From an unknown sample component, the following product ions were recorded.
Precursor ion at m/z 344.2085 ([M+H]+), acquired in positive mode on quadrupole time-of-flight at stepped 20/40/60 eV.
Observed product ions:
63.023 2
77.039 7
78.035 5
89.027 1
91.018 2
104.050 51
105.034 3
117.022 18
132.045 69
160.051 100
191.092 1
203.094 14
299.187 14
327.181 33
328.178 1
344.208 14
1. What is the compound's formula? C18H25N5O2
2. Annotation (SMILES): Cn1nnc2cc(C(=O)N(CCC3CCCCC3)CC(N)=O)ccc21
